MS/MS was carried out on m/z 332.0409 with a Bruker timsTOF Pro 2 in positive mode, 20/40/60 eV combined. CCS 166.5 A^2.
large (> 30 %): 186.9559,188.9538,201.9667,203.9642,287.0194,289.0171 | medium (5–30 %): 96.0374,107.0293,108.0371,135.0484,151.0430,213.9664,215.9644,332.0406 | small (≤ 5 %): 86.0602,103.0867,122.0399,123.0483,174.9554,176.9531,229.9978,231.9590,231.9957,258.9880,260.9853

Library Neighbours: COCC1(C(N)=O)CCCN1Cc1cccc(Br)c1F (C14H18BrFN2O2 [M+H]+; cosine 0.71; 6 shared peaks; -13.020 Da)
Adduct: [M+H]+
Formula: C12H15BrFN3O2
Fragments: 287.0194 C11H13BrFN2O+; 213.9664 C8H6BrFN+; 201.9667 C7H6BrFN+; 186.9559 C7H5BrF+; 151.0430 C8H6FNO+; 135.0484 C8H6FN+; 123.0483 C7H6FN+; 96.0374 C6H5F+
Smiles: CN(C)C(=O)CNC(C(N)=O)c1ccc(Br)cc1F
Name: 2-(4-bromo-2-fluorophenyl)-2-{[(dimethylcarbamoyl)methyl]amino}acetamide
